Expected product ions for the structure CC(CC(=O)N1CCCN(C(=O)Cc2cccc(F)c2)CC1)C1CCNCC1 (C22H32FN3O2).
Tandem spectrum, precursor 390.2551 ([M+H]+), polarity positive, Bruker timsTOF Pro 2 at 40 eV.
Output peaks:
| m/z | rel. int. |
|---|---|
| 101.1078 | 20 |
| 107.0859 | 3 |
| 109.1016 | 4 |
| 110.0969 | 4 |
| 111.0810 | 2 |
| 136.1125 | 26 |
| 154.1231 | 100 |
| 194.0981 | 16 |
| 237.1402 | 33 |
| 373.2291 | 2 |
| 390.2557 | 10 |
Collision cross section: 186.3
